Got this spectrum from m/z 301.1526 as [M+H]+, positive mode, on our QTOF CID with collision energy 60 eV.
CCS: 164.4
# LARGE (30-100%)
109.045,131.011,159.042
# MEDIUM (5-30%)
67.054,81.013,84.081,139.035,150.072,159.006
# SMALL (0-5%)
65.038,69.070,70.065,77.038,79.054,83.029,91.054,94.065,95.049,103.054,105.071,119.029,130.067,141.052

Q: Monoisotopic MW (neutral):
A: 300.1449
Q: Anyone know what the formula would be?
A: C15H19F3N2O
Q: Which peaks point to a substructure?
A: 77.038 = phenyl
Q: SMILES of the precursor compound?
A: CN(Cc1ccccc1C(F)(F)F)C(=O)C1CCCC1N
